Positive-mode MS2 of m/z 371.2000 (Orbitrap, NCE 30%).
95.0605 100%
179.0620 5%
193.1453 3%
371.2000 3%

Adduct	[M+H]+
Formula	C19H23FN6O
Smiles	COc1ccc2c(N3CCCN(Cc4cnn(C)c4)CC3)ncnc2c1F
